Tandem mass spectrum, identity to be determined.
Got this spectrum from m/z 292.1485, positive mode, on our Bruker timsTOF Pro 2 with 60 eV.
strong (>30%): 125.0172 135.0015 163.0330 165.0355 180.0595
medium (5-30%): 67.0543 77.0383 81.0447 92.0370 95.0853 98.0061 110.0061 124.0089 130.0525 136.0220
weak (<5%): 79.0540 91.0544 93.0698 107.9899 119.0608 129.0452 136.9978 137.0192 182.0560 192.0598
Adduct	[M+H]+
Formula	C15H21N3OS
Groups	alcohol; aniline nitrogen; thiophene; pyrimidine
Smiles	CCc1nc(NCC2(CO)CCCC2)c2ccsc2n1
